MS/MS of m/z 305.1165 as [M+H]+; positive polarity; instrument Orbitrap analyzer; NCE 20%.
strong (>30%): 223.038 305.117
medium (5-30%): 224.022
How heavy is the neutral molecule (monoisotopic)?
304.1091
Formulas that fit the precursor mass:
C15H17ClN4O (+0.4 ppm), C20H16O3 (-2.4 ppm), C14H21ClO5 (+4.8 ppm); 26 CHNOPSFCl formulas within 5 ppm
Molecular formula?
C15H17ClN4O
Label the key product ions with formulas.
223.038 C9H8ClN4O+
Unsaturation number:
9
Structural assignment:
O=C(NC1CCCCC1)c1ncn(-c2ccc(Cl)cc2)n1
